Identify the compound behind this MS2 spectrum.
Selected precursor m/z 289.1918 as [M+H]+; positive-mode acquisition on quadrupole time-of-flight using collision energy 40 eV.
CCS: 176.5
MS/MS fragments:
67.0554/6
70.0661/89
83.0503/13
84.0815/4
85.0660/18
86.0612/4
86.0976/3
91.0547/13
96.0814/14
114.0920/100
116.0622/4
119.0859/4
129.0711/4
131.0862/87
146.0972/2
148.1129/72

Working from [M+H]+: M = 289.1918 - 1.0073 = 288.1845 Da.
11 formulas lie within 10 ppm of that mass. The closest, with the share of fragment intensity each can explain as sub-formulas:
C14H25FN2O3 -1.4 ppm, 27%
C17H24N2O2 +2.6 ppm, 68%
C10H21FN8O +7.9 ppm, 48%
C14H28N2O2S -9.1 ppm, 27%
The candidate C17H24N2O2 wins on explained fragment intensity; error +2.6 ppm, RDBE 7.
Identify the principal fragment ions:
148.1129 C10H14N+, loss of C7H11NO2
131.0862 C10H11+, loss of C7H14N2O2
114.0920 C6H12NO+, loss of C11H13NO
85.0660 C5H9O+, loss of C12H16N2O
70.0661 C4H8N+, loss of C13H17NO2
Which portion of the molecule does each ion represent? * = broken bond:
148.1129 *N1CCc2ccccc2C1C
131.0862 *CCc1ccccc1C(*)C
114.0920 *CNCC1CCCO1
85.0660 *CC1CCCO1
These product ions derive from C1CN(C(=O)CNCC2CCCO2)C(C)c2ccccc21, molecular formula C17H24N2O2.
